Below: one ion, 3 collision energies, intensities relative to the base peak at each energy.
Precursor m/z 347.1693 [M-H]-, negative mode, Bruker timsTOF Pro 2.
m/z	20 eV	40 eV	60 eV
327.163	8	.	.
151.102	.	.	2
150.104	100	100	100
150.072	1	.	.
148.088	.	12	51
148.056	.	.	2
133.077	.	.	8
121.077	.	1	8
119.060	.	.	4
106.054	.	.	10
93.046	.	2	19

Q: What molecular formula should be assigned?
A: C18H22F2N4O
Q: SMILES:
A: CC(CNC(=O)N1CCC(c2ccn[nH]2)CC1)c1ccc(F)cc1F
Q: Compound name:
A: N-[2-(2,4-difluorophenyl)propyl]-4-(1H-pyrazol-5-yl)piperidine-1-carboxamide
